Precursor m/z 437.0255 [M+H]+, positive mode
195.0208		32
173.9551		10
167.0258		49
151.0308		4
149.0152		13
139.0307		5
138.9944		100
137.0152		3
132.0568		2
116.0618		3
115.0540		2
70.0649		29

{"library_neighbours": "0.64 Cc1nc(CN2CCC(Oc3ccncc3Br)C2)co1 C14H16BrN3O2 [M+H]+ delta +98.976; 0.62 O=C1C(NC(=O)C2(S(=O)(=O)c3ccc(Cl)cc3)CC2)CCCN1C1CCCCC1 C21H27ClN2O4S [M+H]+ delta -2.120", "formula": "C19H18BrClN2O3", "fragments": "195.0208 C10H8ClO2+; 167.0258 C9H8ClO+; 149.0152 C9H6Cl+; 138.9944 C7H4ClO+; 70.0649 C4H8N+", "smiles": "O=C(CCC(=O)N1CCC(Oc2ccc(Br)cn2)C1)c1ccc(Cl)cc1", "instrument": "Orbitrap ID-X", "collision_energy": "60% (normalized)"}
